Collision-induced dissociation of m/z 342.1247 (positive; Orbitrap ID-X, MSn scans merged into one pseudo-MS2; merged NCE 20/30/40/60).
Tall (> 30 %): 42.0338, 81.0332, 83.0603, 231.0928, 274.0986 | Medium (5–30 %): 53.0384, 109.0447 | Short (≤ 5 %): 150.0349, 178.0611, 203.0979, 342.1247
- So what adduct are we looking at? [M+H]+
- What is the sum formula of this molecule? C18H16FN3O3
- Any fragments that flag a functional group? 109.0447 = fluorobenzyl
- Translate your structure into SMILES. C1(=O)NC(c2ccc(F)cc2)C2=C(CN(Cc3ccco3)C2=O)N1C
